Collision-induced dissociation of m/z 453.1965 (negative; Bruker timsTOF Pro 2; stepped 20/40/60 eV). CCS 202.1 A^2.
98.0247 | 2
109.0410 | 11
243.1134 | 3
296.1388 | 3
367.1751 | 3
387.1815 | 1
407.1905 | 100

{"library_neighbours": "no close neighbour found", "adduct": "[M+HCOO]-", "formula": "C20H26F2N4O3", "neutral_losses": "CH2O2 (formic acid from the adduct) to 407.1905", "smiles": "N1(CC(=O)NCC(F)F)CCOCC1c1c(C)nn(-c2cccc(OC)c2)c1C"}
